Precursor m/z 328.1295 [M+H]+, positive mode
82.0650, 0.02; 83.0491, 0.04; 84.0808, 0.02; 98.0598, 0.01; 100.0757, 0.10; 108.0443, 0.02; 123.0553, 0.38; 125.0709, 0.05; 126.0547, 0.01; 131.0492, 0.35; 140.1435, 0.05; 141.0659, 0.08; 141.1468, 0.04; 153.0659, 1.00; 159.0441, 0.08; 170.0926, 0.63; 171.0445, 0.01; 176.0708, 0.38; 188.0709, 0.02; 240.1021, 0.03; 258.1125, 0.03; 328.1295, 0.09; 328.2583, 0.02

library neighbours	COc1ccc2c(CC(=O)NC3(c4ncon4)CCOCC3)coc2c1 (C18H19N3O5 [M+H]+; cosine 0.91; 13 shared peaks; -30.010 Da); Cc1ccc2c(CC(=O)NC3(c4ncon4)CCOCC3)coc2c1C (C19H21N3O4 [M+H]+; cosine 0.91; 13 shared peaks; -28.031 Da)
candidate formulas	C17H17N3O4 (+1.0 ppm), C14H21ClF3NO2 (+2.8 ppm), C13H24F2NO2PS (-3.4 ppm), C20H16F3N (-3.9 ppm), C11H18N7O3P (+4.1 ppm); 23 CHNOPSFCl formulas within 5 ppm
formula	C17H17N3O4
fragments	176.0708 C10H10NO2+; 170.0926 C7H12N3O2+; 159.0441 C10H7O2+; 153.0659 C7H9N2O2+; 141.0659 C6H9N2O2+; 131.0492 C9H7O+; 123.0553 C6H7N2O+; 100.0757 C5H10NO+
smiles	O=C(Cc1coc2ccccc12)NC1(c2ncon2)CCOCC1
name	2-(1-benzofuran-3-yl)-N-[4-(1,2,4-oxadiazol-3-yl)oxan-4-yl]acetamide
instrument	Orbitrap ID-X
collision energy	NCE 20
